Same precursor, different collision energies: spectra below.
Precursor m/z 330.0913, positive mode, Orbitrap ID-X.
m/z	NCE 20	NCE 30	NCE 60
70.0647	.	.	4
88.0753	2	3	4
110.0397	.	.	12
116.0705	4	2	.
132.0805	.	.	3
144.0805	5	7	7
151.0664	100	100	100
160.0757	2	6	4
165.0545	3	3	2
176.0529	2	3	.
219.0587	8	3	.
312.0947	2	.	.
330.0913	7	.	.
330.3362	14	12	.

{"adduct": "[M+H]+", "fragments": "151.0664 C8H8FN2+, 110.0397 C6H5FN+", "formula": "C13H16FN3O4S", "smiles": "CN1c2ccc(F)cc2N(CC(=O)N2CCOCC2)S1(=O)=O"}
